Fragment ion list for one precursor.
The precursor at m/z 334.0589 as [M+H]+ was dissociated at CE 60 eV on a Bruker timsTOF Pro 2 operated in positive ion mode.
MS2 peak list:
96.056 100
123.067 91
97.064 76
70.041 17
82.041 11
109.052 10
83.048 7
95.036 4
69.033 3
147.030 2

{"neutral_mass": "333.0507", "precursor_ion": "C11H11F3N5O2S+", "fragments": "123.067 C5H7N4+; 70.041 C2H4N3+", "formula": "C11H10F3N5O2S", "rdbe": "8", "groups": "sulfonamide; pyridine; trifluoromethyl", "name": "5-{5H,6H,7H,8H-[1,2,4]triazolo[4,3-a]pyrazine-7-sulfonyl}-2-(trifluoromethyl)pyridine", "smiles": "c1cc(C(F)(F)F)ncc1S(=O)(=O)N1CCn2cnnc2C1"}
